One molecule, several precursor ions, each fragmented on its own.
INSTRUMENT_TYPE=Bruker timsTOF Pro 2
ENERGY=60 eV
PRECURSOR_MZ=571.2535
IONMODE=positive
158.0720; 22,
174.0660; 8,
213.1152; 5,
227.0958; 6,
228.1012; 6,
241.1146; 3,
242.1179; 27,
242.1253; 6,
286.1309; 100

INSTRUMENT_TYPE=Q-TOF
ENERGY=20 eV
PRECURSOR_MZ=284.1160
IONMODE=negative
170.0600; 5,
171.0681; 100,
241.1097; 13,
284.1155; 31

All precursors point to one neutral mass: 285.1231 from 571.2535 as [2M+H]+, 285.1233 from 284.1160 as [M-H]-.
{"formula": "C14H15N5O2", "fragments": "from the [2M+H]+ precursor, 286.1309 C14H16N5O2+", "smiles": "Cc1cc(-c2noc(C(C)(C)C(N)=O)n2)cc2nc[nH]c12"}
